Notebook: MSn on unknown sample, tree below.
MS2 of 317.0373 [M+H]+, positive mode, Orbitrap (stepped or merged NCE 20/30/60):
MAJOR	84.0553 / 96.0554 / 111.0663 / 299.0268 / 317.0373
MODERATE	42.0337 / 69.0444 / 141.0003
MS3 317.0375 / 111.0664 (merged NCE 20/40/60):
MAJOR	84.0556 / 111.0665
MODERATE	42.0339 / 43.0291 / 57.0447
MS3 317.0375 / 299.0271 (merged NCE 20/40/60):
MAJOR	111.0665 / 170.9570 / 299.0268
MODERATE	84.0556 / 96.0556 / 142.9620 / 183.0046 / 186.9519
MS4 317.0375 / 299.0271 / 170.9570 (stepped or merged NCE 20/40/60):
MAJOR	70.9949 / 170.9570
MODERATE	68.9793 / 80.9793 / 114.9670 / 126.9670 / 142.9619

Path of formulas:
C10H13N4O4S2+, minus C6H6O4S2 gives C4H7N4+
C10H13N4O4S2+, minus H2O gives C10H11N4O3S2+, minus C4H8N4O gives C6H3O2S2+
formula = C10H12N4O4S2
smiles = Cc1csc(C(=O)O)c1S(=O)(=O)NCc1nncn1C
